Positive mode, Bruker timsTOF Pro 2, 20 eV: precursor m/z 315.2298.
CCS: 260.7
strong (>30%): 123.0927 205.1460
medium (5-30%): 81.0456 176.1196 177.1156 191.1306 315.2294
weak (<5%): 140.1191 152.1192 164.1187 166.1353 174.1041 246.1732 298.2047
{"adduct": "[M+H]+", "formula": "C17H26N6", "groups": "tertiary amine, aniline nitrogen, pyrrolidine, imidazole", "smiles": "N1(Cc2cncn2C(C)C)CCCC1c1ccc(N(C)C)nn1"}
